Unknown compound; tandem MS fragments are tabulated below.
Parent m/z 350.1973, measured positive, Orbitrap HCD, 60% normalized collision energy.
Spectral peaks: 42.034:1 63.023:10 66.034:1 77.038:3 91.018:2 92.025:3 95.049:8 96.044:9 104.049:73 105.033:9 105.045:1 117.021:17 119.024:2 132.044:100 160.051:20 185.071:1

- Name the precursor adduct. [M+H]+
- Base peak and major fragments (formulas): 160.051 C8H6N3O+; 105.033 C7H5O+; 104.049 C7H6N+; 96.044 C5H6NO+
- Give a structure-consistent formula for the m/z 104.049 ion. C7H6N+
- Formula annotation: C20H23N5O
- Unsaturation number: 12
- Groups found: amide, aniline nitrogen, benzene ring, piperazine
- Top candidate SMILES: N1(C(=O)c2ccc3c(c2)nnn3C)CCN(c2cccc(C)c2C)CC1
